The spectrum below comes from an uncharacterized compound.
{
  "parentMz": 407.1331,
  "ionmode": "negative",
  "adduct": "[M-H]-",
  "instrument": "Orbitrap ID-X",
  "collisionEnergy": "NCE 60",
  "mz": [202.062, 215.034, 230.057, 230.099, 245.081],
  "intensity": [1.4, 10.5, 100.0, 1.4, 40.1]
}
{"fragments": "245.081 C14H13O4-, 230.057 C13H10O4-", "neutral_losses": "C6H10O5 (an anhydrohexose) to 245.081", "formula": "C20H24O9", "rdbe": "9", "np_class": "Polyketides; Naphthalenes", "groups": "ketone, phenol, alcohol, methoxy, glycoside, benzene ring", "smiles": "c1c(OC)cc(OC2OC(CO)C(O)C(O)C2O)c2c(O)c(C(C)=O)c(C)cc12", "name": "Torachrysone 8-O-Glucoside"}
